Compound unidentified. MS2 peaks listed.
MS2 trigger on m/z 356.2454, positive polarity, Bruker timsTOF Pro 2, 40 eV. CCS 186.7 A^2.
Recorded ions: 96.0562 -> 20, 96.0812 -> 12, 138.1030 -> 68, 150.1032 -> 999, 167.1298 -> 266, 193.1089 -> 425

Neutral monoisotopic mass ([M+H]+): 356.2454 - 1.0073 = 355.2381 Da
Of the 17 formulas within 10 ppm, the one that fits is C20H29N5O (+2.6 ppm, RDBE 9).
Taking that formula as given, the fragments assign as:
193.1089 C9H13N4O+, loss of C11H17N
167.1298 C8H15N4+, loss of C12H15NO
150.1032 C8H12N3+, loss of C12H18N2O
138.1030 C7H12N3+, loss of C13H18N2O
Formula C20H29N5O - structure CC(C)c1ccc(CCNC(=O)NCc2nnc3n2CCCCC3)cc1.
